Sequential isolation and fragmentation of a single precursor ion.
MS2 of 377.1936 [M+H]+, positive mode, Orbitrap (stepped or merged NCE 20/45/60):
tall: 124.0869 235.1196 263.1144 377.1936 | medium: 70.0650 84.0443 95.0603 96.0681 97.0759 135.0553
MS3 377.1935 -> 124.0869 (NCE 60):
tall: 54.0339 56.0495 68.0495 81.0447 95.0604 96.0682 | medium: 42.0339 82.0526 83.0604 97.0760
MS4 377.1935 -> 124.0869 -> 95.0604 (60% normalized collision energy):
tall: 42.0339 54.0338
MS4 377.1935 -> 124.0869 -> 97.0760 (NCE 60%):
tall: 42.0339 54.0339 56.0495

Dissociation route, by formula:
C17H25N6O4+ -(C11H15N3O4)-> C6H10N3+ -(CH3N)-> C5H7N2+
C17H25N6O4+ -(C11H15N3O4)-> C6H10N3+ -(CHN)-> C5H9N2+
{"formula": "C17H24N6O4", "smiles": "Cn1cncc1CC(NC(=O)C1CCC(=O)N1)C(=O)N1CCCC1C(N)=O"}
